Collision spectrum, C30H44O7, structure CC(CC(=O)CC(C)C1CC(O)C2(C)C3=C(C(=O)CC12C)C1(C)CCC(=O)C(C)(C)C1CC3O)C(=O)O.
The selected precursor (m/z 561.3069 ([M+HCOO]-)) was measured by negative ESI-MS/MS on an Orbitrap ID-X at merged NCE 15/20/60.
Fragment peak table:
<149.0605, 43> <151.1123, 37> <285.1487, 298> <285.1844, 30> <299.1644, 142> <300.1725, 26> <301.1801, 54> <515.2992, 999>
